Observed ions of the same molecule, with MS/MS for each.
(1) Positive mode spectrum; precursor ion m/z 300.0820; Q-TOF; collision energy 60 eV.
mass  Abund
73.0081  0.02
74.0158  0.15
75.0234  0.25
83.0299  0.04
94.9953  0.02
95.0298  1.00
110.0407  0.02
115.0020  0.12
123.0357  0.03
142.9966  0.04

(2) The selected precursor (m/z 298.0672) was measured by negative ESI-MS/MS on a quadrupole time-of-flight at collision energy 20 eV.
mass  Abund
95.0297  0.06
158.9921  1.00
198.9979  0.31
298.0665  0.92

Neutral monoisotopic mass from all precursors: 299.0747 from 300.0820 as [M+H]+, 299.0745 from 298.0672 as [M-H]-.
Formula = C12H14FN3O3S
Fragments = from the [M+H]+ precursor, 142.9966 C6H4FOS+; 115.0020 C5H4FS+; 95.0298 C6H4F+; 75.0234 C6H3+
Smiles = CC(C)(C)c1nc(NS(=O)(=O)c2cccc(F)c2)no1
